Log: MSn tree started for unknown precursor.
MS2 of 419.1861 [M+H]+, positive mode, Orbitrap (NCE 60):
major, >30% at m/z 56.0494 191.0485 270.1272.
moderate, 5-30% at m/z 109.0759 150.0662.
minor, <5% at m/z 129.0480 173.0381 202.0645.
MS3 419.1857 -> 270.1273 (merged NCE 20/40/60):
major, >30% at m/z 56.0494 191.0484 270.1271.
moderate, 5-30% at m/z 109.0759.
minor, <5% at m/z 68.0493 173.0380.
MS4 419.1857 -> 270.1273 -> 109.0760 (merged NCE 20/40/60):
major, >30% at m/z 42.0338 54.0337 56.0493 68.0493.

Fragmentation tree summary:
C19H27N6O3S+ -(C7H7N3O)-> C12H20N3O2S+ -(C6H11NO2S)-> C6H9N2+
Molecular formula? C19H26N6O3S
Top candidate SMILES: CCn1cc(S(=O)(=O)N2CCC(COc3ccc4nc(C)cn4n3)CC2)nc1C
